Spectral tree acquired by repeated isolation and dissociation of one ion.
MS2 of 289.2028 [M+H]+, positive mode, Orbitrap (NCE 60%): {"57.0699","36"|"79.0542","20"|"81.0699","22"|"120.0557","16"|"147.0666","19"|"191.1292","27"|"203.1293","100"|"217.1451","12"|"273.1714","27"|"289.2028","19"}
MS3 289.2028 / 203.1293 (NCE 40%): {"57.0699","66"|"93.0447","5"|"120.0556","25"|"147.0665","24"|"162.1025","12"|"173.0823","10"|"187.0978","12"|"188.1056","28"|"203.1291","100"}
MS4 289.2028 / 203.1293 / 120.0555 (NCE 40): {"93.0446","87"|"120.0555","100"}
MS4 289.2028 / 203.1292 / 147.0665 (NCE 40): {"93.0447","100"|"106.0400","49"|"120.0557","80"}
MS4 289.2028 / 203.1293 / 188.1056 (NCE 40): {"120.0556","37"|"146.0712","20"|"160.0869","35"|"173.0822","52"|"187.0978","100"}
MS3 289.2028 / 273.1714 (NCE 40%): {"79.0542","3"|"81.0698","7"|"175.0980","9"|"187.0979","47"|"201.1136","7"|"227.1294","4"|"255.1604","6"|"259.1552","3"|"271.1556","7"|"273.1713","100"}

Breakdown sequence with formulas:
C16H25N4O+, minus C5H10O gives C11H15N4+, minus C5H9N gives C6H6N3+
C16H25N4O+, minus C5H10O gives C11H15N4+, minus C4H8 gives C7H7N4+
C16H25N4O+, minus C5H10O gives C11H15N4+, minus CH3 gives C10H12N4+
C16H25N4O+, minus CH4 gives C15H21N4O+
FORMULA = C16H24N4O
SMILES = CC(C)(C)c1cc2c(N3CCC(CO)CC3)nccn2n1
